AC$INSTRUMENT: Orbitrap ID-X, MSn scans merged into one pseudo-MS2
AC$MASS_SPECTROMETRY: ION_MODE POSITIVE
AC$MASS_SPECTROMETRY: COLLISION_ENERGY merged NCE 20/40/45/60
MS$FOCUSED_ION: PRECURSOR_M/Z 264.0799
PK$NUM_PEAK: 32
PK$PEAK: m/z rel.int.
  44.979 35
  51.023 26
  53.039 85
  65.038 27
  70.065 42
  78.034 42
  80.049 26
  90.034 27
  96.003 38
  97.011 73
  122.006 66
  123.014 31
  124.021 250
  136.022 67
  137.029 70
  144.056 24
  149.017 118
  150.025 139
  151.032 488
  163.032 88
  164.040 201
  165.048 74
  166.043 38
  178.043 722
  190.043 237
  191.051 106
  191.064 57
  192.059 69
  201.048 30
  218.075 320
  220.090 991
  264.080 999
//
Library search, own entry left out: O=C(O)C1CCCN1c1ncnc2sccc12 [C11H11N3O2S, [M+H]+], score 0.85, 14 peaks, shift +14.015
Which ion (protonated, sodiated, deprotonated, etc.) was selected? [M+H]+
Mass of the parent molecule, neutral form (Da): 263.0728
Formula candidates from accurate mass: C12H13N3O2S (-0.9 ppm), C7H14ClN7S (+2.4 ppm), C6H16Cl2FN5O (+3.9 ppm), C7H13F4N3OS (+4.1 ppm); 16 CHNOPSFCl formulas within 5 ppm
Give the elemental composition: C12H13N3O2S
Annotated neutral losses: CO2 (carbon dioxide) to 220.090
Number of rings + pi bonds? 8
Resolved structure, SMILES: Cc1cc2c(N3CCCC3C(=O)O)ncnc2s1
Which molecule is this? 1-{6-methylthieno[2,3-d]pyrimidin-4-yl}pyrrolidine-2-carboxylic acid
